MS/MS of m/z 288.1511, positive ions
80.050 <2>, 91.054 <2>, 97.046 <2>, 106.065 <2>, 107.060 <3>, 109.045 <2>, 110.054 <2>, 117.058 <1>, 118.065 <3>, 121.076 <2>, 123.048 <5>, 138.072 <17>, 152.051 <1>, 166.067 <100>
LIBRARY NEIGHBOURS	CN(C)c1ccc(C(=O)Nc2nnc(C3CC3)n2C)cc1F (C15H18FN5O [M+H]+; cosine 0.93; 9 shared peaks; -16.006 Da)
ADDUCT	[M+H]+
FORMULA	C16H18FN3O
PRECURSOR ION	C16H19FN3O+
DIAGNOSTIC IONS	109.045 = fluorobenzyl
GROUPS	amide; aniline nitrogen; benzene ring; pyridine; aryl fluoride
SMILES	n1ccc(C(C)NC(=O)c2ccc(N(C)C)c(F)c2)cc1
INSTRUMENT	Bruker timsTOF Pro 2
COLLISION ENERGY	40 eV
CCS	175.3
